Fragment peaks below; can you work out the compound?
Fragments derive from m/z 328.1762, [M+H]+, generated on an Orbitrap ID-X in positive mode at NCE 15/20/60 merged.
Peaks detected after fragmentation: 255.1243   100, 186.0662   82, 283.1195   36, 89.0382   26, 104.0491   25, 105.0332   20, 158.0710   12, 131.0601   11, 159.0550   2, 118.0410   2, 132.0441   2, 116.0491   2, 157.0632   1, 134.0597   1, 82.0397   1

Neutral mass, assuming [M+H]+: 328.1762 - 1.0073 = 327.1689 Da.
5 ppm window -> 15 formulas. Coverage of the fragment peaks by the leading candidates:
C9H25N7O4S +0.2 ppm, 56%
C12H22ClN9 +0.8 ppm, 85%
C17H21N5O2 -1.8 ppm, 100%
C9H23ClFN9O -2.7 ppm, 68%
Taking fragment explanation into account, C17H21N5O2 ranks highest (-1.8 ppm; RDBE 10).
Main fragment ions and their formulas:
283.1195 C15H15N4O2+, loss of dimethylamine or ethylamine (C2H7N)
255.1243 C14H15N4O+, loss of C3H7NO
186.0662 C10H8N3O+, loss of C7H14N2O
104.0491 C7H6N+, loss of C10H16N4O2
89.0382 C7H5+, loss of C10H17N5O2
Substructure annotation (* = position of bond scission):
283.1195 *C(=O)C1CCCN1C(=O)c1ccc(Cn2cncn2)cc1
255.1243 *C1CCCN1C(=O)c1ccc(Cn2cncn2)cc1
186.0662 *C(=O)c1ccc(Cn2cncn2)cc1
89.0382 *Cc1ccc(*)cc1
Record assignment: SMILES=CN(C)C(=O)C1CCCN1C(=O)c1ccc(Cn2cncn2)cc1; formula=C17H21N5O2
